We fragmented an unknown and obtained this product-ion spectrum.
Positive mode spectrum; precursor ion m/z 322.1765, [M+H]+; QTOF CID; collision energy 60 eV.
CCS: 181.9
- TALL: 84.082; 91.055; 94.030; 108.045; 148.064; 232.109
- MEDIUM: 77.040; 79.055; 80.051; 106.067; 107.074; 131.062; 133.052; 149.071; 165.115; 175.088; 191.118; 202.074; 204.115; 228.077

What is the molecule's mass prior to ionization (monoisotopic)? 321.1689
Looking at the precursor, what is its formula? C16H24N3O4+
Main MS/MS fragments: 232.109 C12H14N3O2+, 148.064 C8H8N2O+, 108.045 C6H6NO+, 94.030 C5H4NO+, 84.082 C5H10N+
m/z 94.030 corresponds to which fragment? C5H4NO+
Single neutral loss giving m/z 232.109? C4H10O2
What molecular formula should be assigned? C16H23N3O4
How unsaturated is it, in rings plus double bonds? 7
Identify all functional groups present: amide; lactam; phenol; alcohol; pyridine; piperazine
Candidate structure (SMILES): CC(C)Cc1cc(C(=O)N2CCN(C)C(=O)C2CO)cc(O)n1
